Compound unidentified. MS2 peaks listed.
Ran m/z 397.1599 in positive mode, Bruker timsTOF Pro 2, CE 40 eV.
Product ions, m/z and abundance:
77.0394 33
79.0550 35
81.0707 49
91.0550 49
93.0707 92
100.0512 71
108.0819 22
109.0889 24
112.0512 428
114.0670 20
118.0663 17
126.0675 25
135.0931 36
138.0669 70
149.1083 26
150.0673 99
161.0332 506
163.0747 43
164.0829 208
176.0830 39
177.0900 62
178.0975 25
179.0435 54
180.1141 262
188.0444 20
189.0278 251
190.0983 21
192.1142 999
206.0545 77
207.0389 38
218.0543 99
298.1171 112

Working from [M+H]+: M = 397.1599 - 1.0073 = 396.1526 Da.
My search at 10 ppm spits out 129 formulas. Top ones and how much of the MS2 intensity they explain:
C17H19F3N6O2 +1.2 ppm, 100%
C18H24N2O8 -1.6 ppm, 100%
C14H20F4N6O3 -1.7 ppm, 100%
C13H21N10O3P -2.4 ppm, 100%
C17H19F3N6O2 and C18H24N2O8 tie on the fragments. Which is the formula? C17H19F3N6O2 (+1.2 ppm, RDBE 10).
My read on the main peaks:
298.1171 C14H15F3N3O+, loss of C3H5N3O
218.0543 C8H7F3N3O+, loss of C9H13N3O
206.0545 C7H7F3N3O+, loss of C10H13N3O
189.0278 C7H4F3N2O+, loss of C10H16N4O
161.0332 C6H4F3N2+, loss of C11H16N4O2
Candidate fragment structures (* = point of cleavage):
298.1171 *C1C(C2CC2)CCN1C(=O)c1nc(C)cc(C(F)(F)F)n1
218.0543 *CN(*)C(=O)c1nc(C)cc(C(F)(F)F)n1
206.0545 *N(*)C(=O)c1nc(C)cc(C(F)(F)F)n1
189.0278 *C(=O)c1nc(C)cc(C(F)(F)F)n1
Taken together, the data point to Cc1cc(C(F)(F)F)nc(C(=O)N2CCC(C3CC3)C2c2n[nH]c(=O)n2C)n1 (C17H19F3N6O2).
